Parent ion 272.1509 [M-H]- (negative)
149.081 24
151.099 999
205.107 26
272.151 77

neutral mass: 273.1590
formula: C14H19N5O
groups: tertiary amine; piperidine
smiles: c1nc(C2CCCCN2Cc2cnoc2C2CC2)n[nH]1
name: 1-[(5-cyclopropyl-1,2-oxazol-4-yl)methyl]-2-(1H-1,2,4-triazol-3-yl)piperidine
instrument: Bruker timsTOF Pro 2
collision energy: 20/40/60 eV combined
ccs: 236.8
